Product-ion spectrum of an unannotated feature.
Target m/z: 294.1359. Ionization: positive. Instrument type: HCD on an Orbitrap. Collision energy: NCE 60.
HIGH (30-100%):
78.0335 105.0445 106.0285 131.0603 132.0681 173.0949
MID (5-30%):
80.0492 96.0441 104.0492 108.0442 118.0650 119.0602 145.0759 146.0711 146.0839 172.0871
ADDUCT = [M+H]+
FORMULA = C16H15N5O
GROUPS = amide; pyridine; imidazole
SMILES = c1cncc(C(=O)NCc2ccc(-n3ccnc3C)nc2)c1
